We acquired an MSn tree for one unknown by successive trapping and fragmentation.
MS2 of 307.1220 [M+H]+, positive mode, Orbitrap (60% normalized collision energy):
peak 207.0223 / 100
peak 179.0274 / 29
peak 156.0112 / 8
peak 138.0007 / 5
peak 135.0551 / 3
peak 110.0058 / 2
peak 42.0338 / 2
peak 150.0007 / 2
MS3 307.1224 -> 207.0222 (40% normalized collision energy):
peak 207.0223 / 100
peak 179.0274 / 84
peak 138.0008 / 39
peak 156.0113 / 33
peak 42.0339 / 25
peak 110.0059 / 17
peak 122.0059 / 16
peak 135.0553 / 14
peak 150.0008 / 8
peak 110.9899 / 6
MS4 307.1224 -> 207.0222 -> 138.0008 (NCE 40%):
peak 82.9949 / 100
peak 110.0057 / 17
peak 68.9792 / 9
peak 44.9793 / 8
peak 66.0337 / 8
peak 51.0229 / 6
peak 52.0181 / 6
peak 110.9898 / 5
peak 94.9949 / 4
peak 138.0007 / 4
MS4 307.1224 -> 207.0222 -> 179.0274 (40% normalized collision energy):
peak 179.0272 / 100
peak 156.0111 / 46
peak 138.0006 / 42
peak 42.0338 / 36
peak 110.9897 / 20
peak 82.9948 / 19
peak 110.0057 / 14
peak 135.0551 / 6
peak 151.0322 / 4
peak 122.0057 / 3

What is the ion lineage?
C14H19N4O2S+ -(C5H12N2)-> C9H7N2O2S+ -(CO)-> C8H7N2OS+
1. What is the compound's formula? C14H18N4O2S
2. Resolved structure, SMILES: c1(=O)c2c(C)c(C(=O)N3CCN(C)CC3)sc2ncn1C
